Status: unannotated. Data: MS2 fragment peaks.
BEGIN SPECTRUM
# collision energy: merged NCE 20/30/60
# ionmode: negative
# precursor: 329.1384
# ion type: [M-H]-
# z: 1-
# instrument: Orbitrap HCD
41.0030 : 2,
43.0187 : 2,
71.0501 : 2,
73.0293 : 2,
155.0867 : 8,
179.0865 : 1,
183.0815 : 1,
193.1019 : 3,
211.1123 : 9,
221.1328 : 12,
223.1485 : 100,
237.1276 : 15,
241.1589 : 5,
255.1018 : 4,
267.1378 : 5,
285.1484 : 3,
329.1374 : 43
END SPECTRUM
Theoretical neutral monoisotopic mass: 330.1467
What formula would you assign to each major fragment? 237.1276 C17H17O-; 223.1485 C17H19-; 221.1328 C17H17-; 211.1123 C15H15O-; 155.0867 C12H11-
The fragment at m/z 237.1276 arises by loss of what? C2H4O4
Write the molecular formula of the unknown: C19H22O5
Q: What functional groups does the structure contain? carboxylic acid; lactone; alcohol
State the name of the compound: Gibberellin A7
Report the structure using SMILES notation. C=C1CC23CC1CCC2C12C=CC(O)C(C)(C(=O)O1)C2C3C(=O)O
